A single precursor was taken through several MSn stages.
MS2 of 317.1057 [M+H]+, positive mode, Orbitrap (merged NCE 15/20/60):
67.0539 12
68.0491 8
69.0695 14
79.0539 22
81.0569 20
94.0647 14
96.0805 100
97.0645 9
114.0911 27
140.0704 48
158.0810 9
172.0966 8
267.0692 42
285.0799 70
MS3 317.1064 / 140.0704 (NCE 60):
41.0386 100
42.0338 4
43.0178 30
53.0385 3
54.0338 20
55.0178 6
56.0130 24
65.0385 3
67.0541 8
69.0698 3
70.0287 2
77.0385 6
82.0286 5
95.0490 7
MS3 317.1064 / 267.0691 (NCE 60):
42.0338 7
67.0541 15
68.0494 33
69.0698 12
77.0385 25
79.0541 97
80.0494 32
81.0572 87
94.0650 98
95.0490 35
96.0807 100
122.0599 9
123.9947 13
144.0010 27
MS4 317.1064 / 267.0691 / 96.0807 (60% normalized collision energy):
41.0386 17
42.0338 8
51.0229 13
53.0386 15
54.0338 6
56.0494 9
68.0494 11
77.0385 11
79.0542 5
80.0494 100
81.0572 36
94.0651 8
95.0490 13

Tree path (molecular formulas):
C14H19ClFN2O3+, minus C7H9ClFNO gives C7H10NO2+
C14H19ClFN2O3+, minus CH6O2 gives C13H13ClFN2O+, minus C7H3ClFNO gives C6H10N+
formula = C14H18ClFN2O3
smiles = C1CC(CO)(OC)CCN1C(=O)Nc1cccc(F)c1Cl
